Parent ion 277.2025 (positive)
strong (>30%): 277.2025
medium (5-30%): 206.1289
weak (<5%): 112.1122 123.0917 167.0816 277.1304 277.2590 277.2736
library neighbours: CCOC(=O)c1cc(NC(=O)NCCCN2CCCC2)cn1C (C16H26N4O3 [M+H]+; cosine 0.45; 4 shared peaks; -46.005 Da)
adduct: [M+H]+
formula: C15H24N4O
smiles: c1nc(C(=O)NCC(C)N2CCCC2)n2c1CCCC2
instrument: Orbitrap ID-X
collision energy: 15% (normalized)
